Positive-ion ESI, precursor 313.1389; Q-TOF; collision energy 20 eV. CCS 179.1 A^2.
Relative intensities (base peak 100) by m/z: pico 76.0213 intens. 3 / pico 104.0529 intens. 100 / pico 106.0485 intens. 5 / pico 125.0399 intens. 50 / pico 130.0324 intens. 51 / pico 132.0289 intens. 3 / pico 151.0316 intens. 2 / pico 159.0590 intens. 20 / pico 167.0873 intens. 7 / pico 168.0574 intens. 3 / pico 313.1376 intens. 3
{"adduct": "[M+H]+", "formula": "C15H21FN2O2S", "smiles": "CC(C)Oc1ccc(CNC(=O)N2CCSCC2)cc1F", "name": "N-{[3-fluoro-4-(propan-2-yloxy)phenyl]methyl}thiomorpholine-4-carboxamide"}
